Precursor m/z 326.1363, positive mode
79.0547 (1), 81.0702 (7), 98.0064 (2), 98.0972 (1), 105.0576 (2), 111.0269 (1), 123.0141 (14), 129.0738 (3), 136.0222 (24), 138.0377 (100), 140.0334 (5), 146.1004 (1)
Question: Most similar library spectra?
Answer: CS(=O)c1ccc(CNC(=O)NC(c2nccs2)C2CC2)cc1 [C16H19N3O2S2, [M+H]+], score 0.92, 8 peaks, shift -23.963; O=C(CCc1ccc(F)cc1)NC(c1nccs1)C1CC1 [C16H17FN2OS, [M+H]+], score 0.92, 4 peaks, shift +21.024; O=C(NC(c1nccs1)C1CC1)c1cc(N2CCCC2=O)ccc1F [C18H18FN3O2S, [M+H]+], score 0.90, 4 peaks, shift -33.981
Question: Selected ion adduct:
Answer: [M+H]+
Question: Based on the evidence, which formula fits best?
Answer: C15H23N3OS2
Question: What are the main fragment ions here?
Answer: 138.0377 C7H8NS+, 136.0222 C7H6NS+, 123.0141 C6H5NS+
Question: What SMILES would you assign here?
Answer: CSC1CCCCC1NC(=O)NC(c1nccs1)C1CC1
Question: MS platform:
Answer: Bruker timsTOF Pro 2
Question: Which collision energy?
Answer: 40 eV
Question: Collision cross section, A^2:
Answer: 178.0
